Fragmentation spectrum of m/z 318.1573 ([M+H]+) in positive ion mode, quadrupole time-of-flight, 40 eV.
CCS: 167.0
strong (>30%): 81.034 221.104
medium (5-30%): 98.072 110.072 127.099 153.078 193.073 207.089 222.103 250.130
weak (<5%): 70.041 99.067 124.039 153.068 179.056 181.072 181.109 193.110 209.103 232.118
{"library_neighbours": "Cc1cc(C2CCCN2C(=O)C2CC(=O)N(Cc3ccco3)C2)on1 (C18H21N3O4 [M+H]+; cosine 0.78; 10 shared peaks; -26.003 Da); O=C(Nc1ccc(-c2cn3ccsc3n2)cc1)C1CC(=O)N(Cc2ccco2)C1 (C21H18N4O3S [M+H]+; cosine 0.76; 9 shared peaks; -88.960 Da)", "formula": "C15H19N5O3", "fragments": "221.104 C10H13N4O2+, 110.072 C5H8N3+, 81.034 C5H5O+", "smiles": "CCn1cnnc1CNC(=O)C1CC(=O)N(Cc2ccco2)C1", "name": "N-[(4-ethyl-4H-1,2,4-triazol-3-yl)methyl]-1-[(furan-2-yl)methyl]-5-oxopyrrolidine-3-carboxamide"}
